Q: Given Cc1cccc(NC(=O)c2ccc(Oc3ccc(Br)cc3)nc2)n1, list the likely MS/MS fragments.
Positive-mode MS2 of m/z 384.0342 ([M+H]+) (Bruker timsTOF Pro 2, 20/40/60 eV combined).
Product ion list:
strong (>30%): 275.9663 384.0351
medium (5-30%): 92.0501 141.0578 169.0527 181.9607 219.9762 366.0242
Collision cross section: 190.2
